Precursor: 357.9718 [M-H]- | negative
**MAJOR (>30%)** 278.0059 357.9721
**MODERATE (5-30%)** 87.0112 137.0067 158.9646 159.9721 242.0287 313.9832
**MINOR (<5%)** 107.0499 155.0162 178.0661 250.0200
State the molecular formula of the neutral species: C14H11Cl2NO4S. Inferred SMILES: Cc1ccccc1S(=O)(=O)Nc1cc(Cl)c(Cl)c(C(=O)O)c1. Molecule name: 2,3-dichloro-5-(2-methylbenzenesulfonamido)benzoic acid. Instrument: Bruker timsTOF Pro 2. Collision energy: 20/40/60 eV combined. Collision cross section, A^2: 173.1.
